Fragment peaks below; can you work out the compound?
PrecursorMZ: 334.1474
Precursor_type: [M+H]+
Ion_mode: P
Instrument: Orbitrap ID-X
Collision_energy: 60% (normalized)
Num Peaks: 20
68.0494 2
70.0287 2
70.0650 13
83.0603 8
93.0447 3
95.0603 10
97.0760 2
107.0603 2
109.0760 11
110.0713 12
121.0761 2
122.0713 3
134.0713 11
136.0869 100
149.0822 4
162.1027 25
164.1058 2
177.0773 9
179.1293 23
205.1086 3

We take [M+H]+, so the intact neutral weighs 334.1474 - 1.0073 = 333.1401 Da.
Elemental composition C16H17F2N5O (0.0 ppm, RDBE 10), picked from 24 formulas within 5 ppm.
Key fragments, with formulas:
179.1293 C9H15N4+, loss of C7H3F2NO
162.1027 C9H12N3+, loss of C7H6F2N2O
136.0869 C7H10N3+, loss of C9H8F2N2O
110.0713 C5H8N3+, loss of C11H10F2N2O
70.0650 C4H8N+, loss of C12H10F2N4O
Structural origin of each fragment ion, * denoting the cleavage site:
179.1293 *N1CCN(c2ccc(C)nn2)CC1
162.1027 *CCN(CC*)c1ccc(C)nn1
110.0713 *N(*)c1ccc(C)nn1
Output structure Cc1ccc(N2CCN(C(=O)Nc3cc(F)cc(F)c3)CC2)nn1, formula C16H17F2N5O.
Caveat: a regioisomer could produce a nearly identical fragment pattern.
